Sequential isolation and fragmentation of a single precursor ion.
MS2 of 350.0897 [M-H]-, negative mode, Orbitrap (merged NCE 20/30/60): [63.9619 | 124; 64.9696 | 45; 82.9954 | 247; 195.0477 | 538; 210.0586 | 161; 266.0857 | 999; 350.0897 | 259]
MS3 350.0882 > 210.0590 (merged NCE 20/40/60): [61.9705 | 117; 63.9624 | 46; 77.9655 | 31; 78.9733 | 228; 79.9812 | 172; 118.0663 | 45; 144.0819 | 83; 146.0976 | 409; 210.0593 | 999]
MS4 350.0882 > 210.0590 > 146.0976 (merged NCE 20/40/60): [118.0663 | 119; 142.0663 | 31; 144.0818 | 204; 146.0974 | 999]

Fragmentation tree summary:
C17H20NO3S2- -(C7H8OS)-> C10H12NO2S-
Which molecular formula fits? C17H21NO3S2. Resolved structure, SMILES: CC(O)(CNS(=O)(=O)c1ccc2c(c1)CCCC2)c1cccs1.
